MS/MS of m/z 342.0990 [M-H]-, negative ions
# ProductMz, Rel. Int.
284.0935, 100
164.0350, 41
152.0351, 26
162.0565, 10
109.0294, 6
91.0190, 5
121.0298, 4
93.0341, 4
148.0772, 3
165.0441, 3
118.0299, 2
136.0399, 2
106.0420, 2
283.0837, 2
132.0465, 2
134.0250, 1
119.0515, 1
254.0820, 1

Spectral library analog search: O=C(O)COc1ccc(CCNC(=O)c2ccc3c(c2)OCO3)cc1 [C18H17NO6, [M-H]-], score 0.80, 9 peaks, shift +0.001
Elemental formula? C18H17NO6
Assign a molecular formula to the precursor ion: C18H16NO6-
Determine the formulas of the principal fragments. 284.0935 C16H14NO4-; 164.0350 C8H6NO3-; 152.0351 C7H6NO3-
Structure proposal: O=C(O)COc1ccc(CCNC(=O)c2cccc3c2OCO3)cc1
Instrument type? Bruker timsTOF Pro 2
Collision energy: 40 eV
CCS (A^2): 178.3
